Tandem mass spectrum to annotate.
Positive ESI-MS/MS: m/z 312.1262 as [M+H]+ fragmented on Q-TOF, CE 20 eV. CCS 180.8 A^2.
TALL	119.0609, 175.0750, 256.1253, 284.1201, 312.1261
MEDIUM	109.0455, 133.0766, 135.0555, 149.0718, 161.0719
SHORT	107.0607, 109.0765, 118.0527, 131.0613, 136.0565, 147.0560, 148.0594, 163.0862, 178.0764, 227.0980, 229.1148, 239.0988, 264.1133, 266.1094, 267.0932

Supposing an [M+H]+ ion, M works out to 312.1262 - 1.0073 = 311.1189 Da.
Mass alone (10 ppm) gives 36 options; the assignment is C16H14FN5O, error +2.2 ppm, RDBE 12.
Explaining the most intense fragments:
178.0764 C9H9FN3+, loss of C7H6N2O
135.0555 C7H7N2O+, loss of C9H8FN3
119.0609 C7H7N2+, loss of C9H8FN3O
109.0765 C6H9N2+, loss of C10H6FN3O
109.0455 C7H6F+, loss of C9H9N5O; fluorobenzyl
107.0607 C6H7N2+, loss of C10H8FN3O
Portions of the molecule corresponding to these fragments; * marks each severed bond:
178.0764 *c1cn(Cc2cccc(F)c2)nn1
135.0555 *C(=O)Nc1cccnc1C
109.0765 *Nc1cccnc1C
109.0455 *Cc1cccc(F)c1
The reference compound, Cc1ncccc1NC(=O)c1cn(Cc2cccc(F)c2)nn1, has the formula C16H14FN5O.
